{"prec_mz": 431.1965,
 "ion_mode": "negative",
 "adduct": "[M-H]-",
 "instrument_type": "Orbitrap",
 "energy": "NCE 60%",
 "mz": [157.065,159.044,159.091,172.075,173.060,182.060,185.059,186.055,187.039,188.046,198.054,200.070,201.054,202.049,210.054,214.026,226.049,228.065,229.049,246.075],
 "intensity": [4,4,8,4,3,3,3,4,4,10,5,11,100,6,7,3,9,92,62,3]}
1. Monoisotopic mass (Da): 432.2049
2. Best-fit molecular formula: C26H28N2O4
3. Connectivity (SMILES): Cc1cc(=O)oc2cc(OC(C)C)c(CCC(=O)NCCc3c[nH]c4ccccc34)cc12
